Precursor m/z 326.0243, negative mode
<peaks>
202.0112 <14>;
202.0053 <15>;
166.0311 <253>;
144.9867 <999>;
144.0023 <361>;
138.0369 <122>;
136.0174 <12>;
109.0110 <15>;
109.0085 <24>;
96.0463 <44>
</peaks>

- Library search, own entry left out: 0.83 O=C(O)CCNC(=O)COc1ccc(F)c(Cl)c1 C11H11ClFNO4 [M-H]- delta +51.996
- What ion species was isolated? [M-H]-
- Monoisotopic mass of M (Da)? 327.0310
- MolecularFormula: C14H11ClFNO5
- Top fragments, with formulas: 166.0311 C8H5FNO2-, 144.9867 C6H3ClFO-, 138.0369 C7H5FNO-
- Candidate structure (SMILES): O=C(COc1ccc(F)cc1Cl)NCc1ccc(C(=O)O)o1
- Instrument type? Bruker timsTOF Pro 2
- CE: 40 eV
- CCS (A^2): 170.1
